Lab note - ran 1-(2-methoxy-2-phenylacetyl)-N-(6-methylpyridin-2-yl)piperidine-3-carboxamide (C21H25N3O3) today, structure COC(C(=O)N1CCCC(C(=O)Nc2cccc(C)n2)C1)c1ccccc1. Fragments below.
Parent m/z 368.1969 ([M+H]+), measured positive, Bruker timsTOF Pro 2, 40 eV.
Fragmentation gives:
91.0548 (8), 92.0500 (3), 94.0657 (16), 107.0497 (3), 109.0767 (11), 110.0607 (11), 135.0559 (11), 147.0923 (3), 163.0873 (3), 175.0874 (16), 185.1075 (6), 189.1034 (3), 197.1081 (34), 200.1078 (100), 203.1187 (42), 228.1027 (11), 232.1341 (18), 308.1765 (16)
CCS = 182.8
